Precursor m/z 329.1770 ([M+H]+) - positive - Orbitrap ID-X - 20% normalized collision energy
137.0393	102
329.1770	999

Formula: C18H21FN4O
Smiles: Cc1cccc(C(=O)N2CCCC(c3n[nH]c(C4CC4)n3)C2)c1F
Name: 3-(5-cyclopropyl-1H-1,2,4-triazol-3-yl)-1-(2-fluoro-3-methylbenzoyl)piperidine
